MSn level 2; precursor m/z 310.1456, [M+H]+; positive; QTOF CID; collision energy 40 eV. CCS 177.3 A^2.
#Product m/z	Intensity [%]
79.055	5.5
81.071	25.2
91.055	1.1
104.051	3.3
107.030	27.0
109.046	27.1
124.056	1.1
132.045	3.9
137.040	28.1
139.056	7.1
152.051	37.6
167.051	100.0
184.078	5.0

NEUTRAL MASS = 309.1376
PRECURSOR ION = C16H21FNO4+
FRAGMENTS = 167.051 C9H8FO2+; 152.051 C8H7FNO+; 137.040 C8H6FO+; 109.046 C7H6F+; 107.030 C7H4F+
DIAGNOSTIC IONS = 109.046 = fluorobenzyl
FORMULA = C16H20FNO4
RDBE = 7
GROUPS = carboxylic acid, amide, methoxy, benzene ring, aryl fluoride
SMILES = COCc1cc(C(=O)NC2CCC(C(=O)O)CC2)ccc1F
